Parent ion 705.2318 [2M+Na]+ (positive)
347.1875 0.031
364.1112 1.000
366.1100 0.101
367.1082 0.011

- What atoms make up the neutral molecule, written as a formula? C15H20FN3O3S
- Instrument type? Bruker timsTOF Pro 2
- Collision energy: stepped 20/40/60 eV
- Collision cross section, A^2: 252.2
